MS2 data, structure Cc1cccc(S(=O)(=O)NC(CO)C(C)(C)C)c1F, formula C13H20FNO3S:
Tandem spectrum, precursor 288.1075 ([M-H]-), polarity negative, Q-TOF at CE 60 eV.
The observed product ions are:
strong (>30%): 89.040 107.052 109.046 [C7H6F-]
medium (5-30%): 63.963 [O2S-] 64.970 [HO2S-] 77.966 [NO2S-] 79.958 [O3S-] 106.043 120.045 122.038
weak (<5%): 93.035 155.019
